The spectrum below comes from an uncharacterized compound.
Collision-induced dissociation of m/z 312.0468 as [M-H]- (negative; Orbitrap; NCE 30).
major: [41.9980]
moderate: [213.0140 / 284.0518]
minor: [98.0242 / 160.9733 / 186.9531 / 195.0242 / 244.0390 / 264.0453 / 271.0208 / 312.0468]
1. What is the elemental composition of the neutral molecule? C12H9F6NO2
2. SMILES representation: CC1NC(=O)OC1c1cc(C(F)(F)F)cc(C(F)(F)F)c1
